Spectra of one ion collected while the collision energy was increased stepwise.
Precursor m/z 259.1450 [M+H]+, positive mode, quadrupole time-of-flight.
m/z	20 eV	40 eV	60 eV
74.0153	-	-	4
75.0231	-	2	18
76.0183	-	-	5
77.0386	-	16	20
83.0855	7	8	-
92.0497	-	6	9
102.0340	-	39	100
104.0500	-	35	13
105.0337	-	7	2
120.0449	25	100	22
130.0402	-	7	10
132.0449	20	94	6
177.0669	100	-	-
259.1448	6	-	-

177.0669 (C9H9N2O2+) rules the low-energy spectrum, and 102.0340 (C7H4N+) rules the high-energy one.
- Give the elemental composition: C15H18N2O2
- State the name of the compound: 2-(2-cyanophenoxy)-N-cyclohexylacetamide
- 2D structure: N#Cc1ccccc1OCC(=O)NC1CCCCC1
